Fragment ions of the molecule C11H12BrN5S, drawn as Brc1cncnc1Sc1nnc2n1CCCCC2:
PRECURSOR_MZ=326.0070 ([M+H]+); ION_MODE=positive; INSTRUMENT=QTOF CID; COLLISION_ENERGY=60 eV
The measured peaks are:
mz,intensity
83.991,21
84.999,89
111.002,16
115.020,23
121.052,54
129.929,74
135.002,43
156.940,33
163.099,17
163.917,100
178.017,18
189.920,49
190.927,29
192.035,20
204.034,23
230.933,17
